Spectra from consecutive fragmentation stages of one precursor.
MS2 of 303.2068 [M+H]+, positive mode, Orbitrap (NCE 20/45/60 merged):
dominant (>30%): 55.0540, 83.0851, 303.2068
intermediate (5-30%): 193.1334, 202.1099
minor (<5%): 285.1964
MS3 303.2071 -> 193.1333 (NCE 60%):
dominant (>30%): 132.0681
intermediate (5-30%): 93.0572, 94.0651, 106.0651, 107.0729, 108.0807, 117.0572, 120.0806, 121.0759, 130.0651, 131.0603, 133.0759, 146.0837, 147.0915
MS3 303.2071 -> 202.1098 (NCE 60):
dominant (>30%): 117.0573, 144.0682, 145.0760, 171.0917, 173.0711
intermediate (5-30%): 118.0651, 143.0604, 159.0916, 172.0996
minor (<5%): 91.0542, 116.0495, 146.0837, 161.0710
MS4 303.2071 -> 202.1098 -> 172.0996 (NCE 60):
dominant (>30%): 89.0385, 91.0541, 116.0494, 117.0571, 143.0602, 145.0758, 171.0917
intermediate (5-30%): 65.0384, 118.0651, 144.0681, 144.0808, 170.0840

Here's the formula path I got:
C18H27N2O2+ -(C7H10O)-> C11H17N2O+
C18H27N2O2+ -(C6H13O)-> C12H14N2O+ -(CH2O)-> C11H12N2+
Formula: C18H26N2O2
Any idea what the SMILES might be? Cc1ccc(N2CCOCC2)c(NC(=O)C2CCCCC2)c1
Name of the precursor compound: N-[5-methyl-2-(4-morpholinyl)phenyl]cyclohexanecarboxamide
